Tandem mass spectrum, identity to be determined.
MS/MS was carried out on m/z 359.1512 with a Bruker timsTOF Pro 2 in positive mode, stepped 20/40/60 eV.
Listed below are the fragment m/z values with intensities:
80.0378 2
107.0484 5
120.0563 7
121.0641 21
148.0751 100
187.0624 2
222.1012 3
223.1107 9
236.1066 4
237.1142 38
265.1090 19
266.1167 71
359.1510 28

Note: [M+H]+ assumed; M = 359.1512 - 1.0073 = 358.1439 Da.
10 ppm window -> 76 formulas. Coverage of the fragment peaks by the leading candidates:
C14H18N10S +0.7 ppm, 100%
C21H18N4O2 +2.6 ppm, 100%
C16H19ClN8 +5.0 ppm, 100%
Fragment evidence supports C21H18N4O2 and C14H18N10S equally; accepted formula C21H18N4O2 at +2.6 ppm with RDBE 15.
Top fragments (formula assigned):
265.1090 C15H13N4O+, loss of C6H6O
237.1142 C14H13N4+, loss of C7H6O2
121.0641 C8H9O+, loss of C13H10N4O
120.0563 C6H6N3+, loss of C15H13NO2
107.0484 C7H7O+, loss of C14H12N4O
Annotation: Cc1n[nH]c2ncc(NC(=O)C(Oc3ccccc3)c3ccccc3)cc12, C21H18N4O2
